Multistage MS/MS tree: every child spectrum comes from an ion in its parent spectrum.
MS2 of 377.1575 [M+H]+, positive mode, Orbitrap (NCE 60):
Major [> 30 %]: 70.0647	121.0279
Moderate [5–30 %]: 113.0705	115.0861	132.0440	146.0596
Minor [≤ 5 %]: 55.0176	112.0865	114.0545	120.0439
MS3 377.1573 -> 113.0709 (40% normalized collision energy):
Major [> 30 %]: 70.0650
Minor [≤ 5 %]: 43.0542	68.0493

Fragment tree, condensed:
C16H21N6O5+ -(C11H12N4O4)-> C5H9N2O+
Predicted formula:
C16H20N6O5
Candidate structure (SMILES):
NC(=O)NCCCC(NC(=O)CCn1nnc2ccccc2c1=O)C(=O)O
